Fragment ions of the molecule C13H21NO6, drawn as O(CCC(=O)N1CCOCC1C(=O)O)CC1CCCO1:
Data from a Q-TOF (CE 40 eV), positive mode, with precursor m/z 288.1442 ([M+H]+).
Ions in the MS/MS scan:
#	Mass	intensity	Ion
1	67.0547	9	C5H7+
2	84.0448	4	C4H6NO+
3	85.0652	28	C5H9O+
4	86.0605	100	C4H8NO+
5	112.0398	5	C5H6NO2+
6	130.0502	75	C5H8NO3+
7	132.0657	23	C5H10NO3+
8	140.0710	5	C7H10NO2+
9	158.0814	3	C7H12NO3+
10	186.0764	35	C8H12NO4+
